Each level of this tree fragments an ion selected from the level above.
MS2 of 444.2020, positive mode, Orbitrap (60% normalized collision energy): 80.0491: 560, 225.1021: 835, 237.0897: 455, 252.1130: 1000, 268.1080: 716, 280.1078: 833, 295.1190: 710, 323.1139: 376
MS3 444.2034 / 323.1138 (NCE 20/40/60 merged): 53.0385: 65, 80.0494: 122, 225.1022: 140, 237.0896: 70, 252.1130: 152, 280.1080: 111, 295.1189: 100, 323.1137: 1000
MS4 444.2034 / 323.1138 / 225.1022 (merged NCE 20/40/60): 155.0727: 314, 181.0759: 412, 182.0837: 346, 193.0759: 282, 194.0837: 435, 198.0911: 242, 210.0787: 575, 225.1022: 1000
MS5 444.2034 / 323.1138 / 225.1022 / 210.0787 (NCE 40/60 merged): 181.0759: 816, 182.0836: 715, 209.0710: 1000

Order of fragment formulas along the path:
C25H26N5O3+, minus C8H11N gives C17H15N4O3+
1. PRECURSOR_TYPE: [M+H]+
2. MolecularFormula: C25H25N5O3
3. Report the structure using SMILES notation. COc1ccc(-c2cc3nc4c(c(=O)n3[nH]2)CCN(C(=O)Nc2ccc(C)cc2C)C4)cc1
